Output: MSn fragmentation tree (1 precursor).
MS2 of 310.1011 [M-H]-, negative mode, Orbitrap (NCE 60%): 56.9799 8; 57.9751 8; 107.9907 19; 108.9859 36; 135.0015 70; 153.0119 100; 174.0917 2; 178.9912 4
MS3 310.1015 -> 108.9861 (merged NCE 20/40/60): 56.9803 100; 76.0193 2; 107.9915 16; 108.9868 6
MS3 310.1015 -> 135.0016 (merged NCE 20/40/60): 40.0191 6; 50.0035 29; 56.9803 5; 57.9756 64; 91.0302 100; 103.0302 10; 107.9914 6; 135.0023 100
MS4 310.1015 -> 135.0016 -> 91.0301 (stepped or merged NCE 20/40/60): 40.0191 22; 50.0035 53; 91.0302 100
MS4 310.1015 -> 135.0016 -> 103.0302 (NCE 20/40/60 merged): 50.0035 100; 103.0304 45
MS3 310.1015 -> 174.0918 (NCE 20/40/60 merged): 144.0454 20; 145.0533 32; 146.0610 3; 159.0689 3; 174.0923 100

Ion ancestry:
C17H16N3OS- -(C11H13NO)-> C6H3N2S- -(CS)-> C5H3N2-
C17H16N3OS- -(C11H13NO)-> C6H3N2S- -(S)-> C6H3N2-
C17H16N3OS- -(C6H4N2S)-> C11H12NO-
Formula	C17H17N3OS
Smiles	CCC(C)c1ccccc1NC(=O)c1ccc2nsnc2c1
Name	N-[2-(butan-2-yl)phenyl]-2,1,3-benzothiadiazole-5-carboxamide
